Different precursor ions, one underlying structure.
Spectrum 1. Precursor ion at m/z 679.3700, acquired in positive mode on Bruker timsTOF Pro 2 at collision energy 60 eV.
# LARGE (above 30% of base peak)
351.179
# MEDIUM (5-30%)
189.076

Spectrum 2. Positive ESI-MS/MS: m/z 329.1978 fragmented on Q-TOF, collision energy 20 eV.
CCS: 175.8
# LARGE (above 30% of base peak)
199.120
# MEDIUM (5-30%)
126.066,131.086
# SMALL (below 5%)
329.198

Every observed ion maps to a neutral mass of 328.1904 from 679.3700 as [2M+Na]+; 328.1905 from 329.1978 as [M+H]+.
formula	C18H24N4O2
fragments	from the [2M+Na]+ precursor, 351.179 C18H24N4NaO2+; 189.076 C9H9N4O+
smiles	OCCN(Cc1nnc2n1CCOC2)C1CCCc2ccccc21
